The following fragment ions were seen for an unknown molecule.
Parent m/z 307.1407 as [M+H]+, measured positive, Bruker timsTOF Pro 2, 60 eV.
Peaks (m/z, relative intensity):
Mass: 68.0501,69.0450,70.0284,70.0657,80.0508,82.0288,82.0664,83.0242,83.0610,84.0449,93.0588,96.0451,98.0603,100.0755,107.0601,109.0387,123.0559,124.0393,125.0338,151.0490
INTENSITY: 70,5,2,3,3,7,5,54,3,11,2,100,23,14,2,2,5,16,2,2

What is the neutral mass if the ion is [M+H]+? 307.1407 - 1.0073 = 306.1334 Da.
Of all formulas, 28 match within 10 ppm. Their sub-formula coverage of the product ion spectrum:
C14H18N4O4 +2.0 ppm, 100%
C9H19ClN8O2 +4.8 ppm, 100%
C12H15FN8O -6.1 ppm, 100%
Equal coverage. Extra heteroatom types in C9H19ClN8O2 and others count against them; C14H18N4O4 stands (+2.0 ppm, RDBE 8).
Working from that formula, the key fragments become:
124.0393 C6H6NO2+, loss of C8H13N3O2
100.0755 C5H10NO+, loss of C9H9N3O3; methylene-morpholinium
98.0603 C5H8NO+, loss of C9H11N3O3
96.0451 C5H6NO+, loss of C9H13N3O3
84.0449 C4H6NO+, loss of C10H13N3O3
83.0242 C3H3N2O+, loss of C11H16N2O3
68.0501 C4H6N+, loss of C10H13N3O4
Matched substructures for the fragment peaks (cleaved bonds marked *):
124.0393 *C(=O)c1oc(C)nc1C
100.0755 *C1C(C)OCCN1*
98.0603 *c1oc(C)nc1C
96.0451 *c1oc(C)nc1C
Confirmed: Cc1noc(C2C(C)OCCN2C(=O)c2oc(C)nc2C)n1 (C14H18N4O4).
